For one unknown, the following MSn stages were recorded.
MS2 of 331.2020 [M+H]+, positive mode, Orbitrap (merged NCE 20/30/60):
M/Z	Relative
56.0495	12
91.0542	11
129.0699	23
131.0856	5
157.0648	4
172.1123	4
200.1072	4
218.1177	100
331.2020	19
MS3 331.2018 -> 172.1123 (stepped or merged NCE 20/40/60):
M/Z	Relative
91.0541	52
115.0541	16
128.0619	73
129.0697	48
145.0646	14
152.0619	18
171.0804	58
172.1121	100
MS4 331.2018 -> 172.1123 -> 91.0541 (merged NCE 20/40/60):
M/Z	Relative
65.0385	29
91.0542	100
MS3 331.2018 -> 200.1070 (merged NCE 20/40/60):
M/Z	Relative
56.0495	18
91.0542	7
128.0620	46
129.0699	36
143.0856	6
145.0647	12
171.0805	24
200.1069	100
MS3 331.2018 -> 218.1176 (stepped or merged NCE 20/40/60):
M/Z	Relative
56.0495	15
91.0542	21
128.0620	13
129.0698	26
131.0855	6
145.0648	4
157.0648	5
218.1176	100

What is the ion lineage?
C19H27N2O3+ -(C7H13NO3)-> C12H14N+ -(C5H7N)-> C7H7+
C19H27N2O3+ -(C6H13NO2)-> C13H14NO+
C19H27N2O3+ -(C6H11NO)-> C13H16NO2+
Top-ranked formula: C19H26N2O3. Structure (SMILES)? CC(C(=O)NC1CCCC1)N1CC(C(=O)O)C(c2ccccc2)C1.
